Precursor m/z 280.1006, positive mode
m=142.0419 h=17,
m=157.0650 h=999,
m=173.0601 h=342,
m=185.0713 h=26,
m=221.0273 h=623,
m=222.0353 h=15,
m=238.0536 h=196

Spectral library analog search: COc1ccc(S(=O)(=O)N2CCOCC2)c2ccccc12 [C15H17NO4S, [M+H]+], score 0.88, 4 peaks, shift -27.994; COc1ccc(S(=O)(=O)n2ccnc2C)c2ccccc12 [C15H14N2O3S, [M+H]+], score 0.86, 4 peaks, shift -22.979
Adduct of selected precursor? [M+H]+
Candidate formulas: C14H17NO3S (+1.5 ppm), C10H17NO8 (-7.5 ppm), C7H17F3N3O3P (-9.5 ppm); 23 CHNOPSFCl formulas within 10 ppm
Which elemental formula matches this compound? C14H17NO3S
Neutral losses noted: C3H6 (propene) to 238.0536
Proposed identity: 6-methoxy-N-(propan-2-yl)naphthalene-2-sulfonamide
Give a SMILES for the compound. COc1ccc2cc(S(=O)(=O)NC(C)C)ccc2c1
MS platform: Bruker timsTOF Pro 2
Energy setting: 20 eV
Collision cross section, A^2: 222.8
